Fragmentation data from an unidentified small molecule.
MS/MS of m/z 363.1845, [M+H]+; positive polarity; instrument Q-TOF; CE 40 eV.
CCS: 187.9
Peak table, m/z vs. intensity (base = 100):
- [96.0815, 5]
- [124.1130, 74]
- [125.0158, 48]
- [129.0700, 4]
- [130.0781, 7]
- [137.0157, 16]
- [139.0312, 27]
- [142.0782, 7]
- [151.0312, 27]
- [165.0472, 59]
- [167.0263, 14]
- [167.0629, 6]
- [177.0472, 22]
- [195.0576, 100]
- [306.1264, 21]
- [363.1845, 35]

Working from [M+H]+: M = 363.1845 - 1.0073 = 362.1772 Da.
Elemental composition C20H27ClN2O2 (+3.1 ppm, RDBE 8), picked from 61 formulas within 10 ppm.
Explained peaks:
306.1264 C17H21ClNO2+, loss of C3H7N
195.0576 C11H12ClO+, loss of C9H16N2O
177.0472 C11H10Cl+, loss of C9H18N2O2
165.0472 C10H10Cl+, loss of C10H18N2O2
151.0312 C9H8Cl+, loss of C11H20N2O2
139.0312 C8H8Cl+, loss of C12H20N2O2
137.0157 C8H6Cl+, loss of C12H22N2O2
125.0158 C7H6Cl+, loss of C13H22N2O2; chlorobenzyl
124.1130 C8H14N+, loss of C12H14ClNO2
Structural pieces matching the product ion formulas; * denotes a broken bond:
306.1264 *CCC(CC*)NC(=O)C1(c2ccc(Cl)cc2)CCOCC1
195.0576 *C1(c2ccc(Cl)cc2)CCOCC1
124.1130 *C1CCN(C2CC2)CC1
Our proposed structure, C1(NC(=O)C2(c3ccc(Cl)cc3)CCOCC2)CCN(C2CC2)CC1, matches the formula C20H27ClN2O2.
